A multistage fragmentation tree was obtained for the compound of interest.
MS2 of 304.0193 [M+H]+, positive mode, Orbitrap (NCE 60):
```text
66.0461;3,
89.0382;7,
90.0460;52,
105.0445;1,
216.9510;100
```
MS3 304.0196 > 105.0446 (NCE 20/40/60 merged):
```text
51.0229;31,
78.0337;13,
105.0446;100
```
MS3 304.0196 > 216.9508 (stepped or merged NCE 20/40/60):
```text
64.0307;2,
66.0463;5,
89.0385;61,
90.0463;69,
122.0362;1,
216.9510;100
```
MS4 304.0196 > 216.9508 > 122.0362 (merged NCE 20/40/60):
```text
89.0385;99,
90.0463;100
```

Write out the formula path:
C11H15INO+ -(C4H9NO)-> C7H6I+
{"formula": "C11H14INO", "smiles": "Ic1ccc(CN2CCOCC2)cc1", "name": "4-(4-Iodobenzyl)morpholine"}
